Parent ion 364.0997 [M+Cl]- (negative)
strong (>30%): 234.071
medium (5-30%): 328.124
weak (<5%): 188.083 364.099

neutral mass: 329.1310
formula: C16H19N5OS
precursor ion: C16H19ClN5OS-
fragments: 328.124 C16H18N5OS-; 234.071 C11H12N3OS-; 188.083 C10H10N3O-
neutral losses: ClH (hydrogen chloride) to 328.124
groups: amide, thioether, benzene ring, imidazole
smiles: CSCc1nc2ccccc2n1CC(=O)NCc1nc[nH]c1C
instrument: Bruker timsTOF Pro 2
collision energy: 20 eV
ccs: 187.9
